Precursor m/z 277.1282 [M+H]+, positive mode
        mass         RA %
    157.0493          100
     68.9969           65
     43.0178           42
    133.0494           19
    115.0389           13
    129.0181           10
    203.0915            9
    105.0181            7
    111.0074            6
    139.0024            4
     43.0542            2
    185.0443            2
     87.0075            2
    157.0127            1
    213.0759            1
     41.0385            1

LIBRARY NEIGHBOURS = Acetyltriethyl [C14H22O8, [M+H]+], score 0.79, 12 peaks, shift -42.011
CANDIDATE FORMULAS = C12H20O7 (+0.1 ppm), C8H17ClN8O (-1.7 ppm), C9H20F3N2O2P (-1.9 ppm), C11H18F2N4S (-4.0 ppm); 12 CHNOPSFCl formulas within 5 ppm
FORMULA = C12H20O7
FRAGMENTS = 203.0915 C9H15O5+, 157.0493 C7H9O4+, 133.0494 C5H9O4+, 129.0181 C5H5O4+, 115.0389 C5H7O3+, 111.0074 C5H3O3+, 68.9969 C3HO2+, 43.0178 C2H3O+
GROUPS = ester; alcohol
SMILES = O=C(CC(O)(CC(=O)OCC)C(=O)OCC)OCC
NAME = Triethyl
INSTRUMENT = Orbitrap ID-X, MSn scans merged into one pseudo-MS2
COLLISION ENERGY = NCE 15/20/40/60 merged
